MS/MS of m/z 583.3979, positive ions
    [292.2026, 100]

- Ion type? [2M+H]+
- Determine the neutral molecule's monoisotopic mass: 291.1947
- So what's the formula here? C16H25N3O2
- Fragment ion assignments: 292.2026 C16H26N3O2+
- Instrument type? Bruker timsTOF Pro 2
- Energy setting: stepped 20/40/60 eV
- Collision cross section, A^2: 254.4
